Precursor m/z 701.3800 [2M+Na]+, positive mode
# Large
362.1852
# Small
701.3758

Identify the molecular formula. C20H25N3O2
Instrument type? Bruker timsTOF Pro 2
Which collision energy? stepped 20/40/60 eV
CCS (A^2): 268.8
